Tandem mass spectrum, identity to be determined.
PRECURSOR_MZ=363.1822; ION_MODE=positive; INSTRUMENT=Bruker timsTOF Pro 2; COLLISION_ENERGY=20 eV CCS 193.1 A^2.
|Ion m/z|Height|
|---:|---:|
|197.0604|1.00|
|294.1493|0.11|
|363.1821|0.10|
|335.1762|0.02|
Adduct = [M+H]+
Neutral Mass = 362.1743
Precursor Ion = C21H23N4O2+
Formula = C21H22N4O2
Rdbe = 13
Smiles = O=C(c1ccc(Oc2ccccc2)cc1)N1CCCC(Cn2ccnn2)C1
